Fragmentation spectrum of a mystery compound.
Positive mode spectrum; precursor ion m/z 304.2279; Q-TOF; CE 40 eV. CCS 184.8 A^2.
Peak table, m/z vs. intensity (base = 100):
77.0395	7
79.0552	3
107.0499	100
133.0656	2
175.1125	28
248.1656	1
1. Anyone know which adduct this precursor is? [M+H]+
2. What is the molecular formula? C19H29NO2
3. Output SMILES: CC1(C)CC(NCc2cccc(OC3CCCC3)c2)CCO1
